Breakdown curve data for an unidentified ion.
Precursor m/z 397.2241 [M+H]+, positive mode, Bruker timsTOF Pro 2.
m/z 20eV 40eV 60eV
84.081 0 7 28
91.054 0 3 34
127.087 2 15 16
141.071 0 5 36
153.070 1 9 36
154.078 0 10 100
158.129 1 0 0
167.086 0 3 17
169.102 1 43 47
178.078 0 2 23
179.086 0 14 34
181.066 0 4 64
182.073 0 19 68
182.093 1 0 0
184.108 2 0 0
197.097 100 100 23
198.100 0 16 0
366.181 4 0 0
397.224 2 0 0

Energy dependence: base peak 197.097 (C14H13O+) at low CE -> 154.078 (C12H10+) at high CE.
FRAGMENTS	197.097 C14H13O+; 181.066 C13H9O+; 179.086 C14H11+; 178.078 C14H10+; 169.102 C13H13+; 167.086 C13H11+; 154.078 C12H10+; 153.070 C12H9+
FORMULA	C22H28N4O3
SMILES	CNC(=O)NC1CCN(C(=O)NCc2ccc(C)cc2Oc2ccccc2)CC1
